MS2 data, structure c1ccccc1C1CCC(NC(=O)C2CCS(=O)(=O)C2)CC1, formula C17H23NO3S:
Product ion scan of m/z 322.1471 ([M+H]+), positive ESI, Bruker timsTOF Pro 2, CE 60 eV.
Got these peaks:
79.055:3 81.071:4 85.012:3 91.055:100 105.071:2 115.055:7 117.071:9 129.001:6
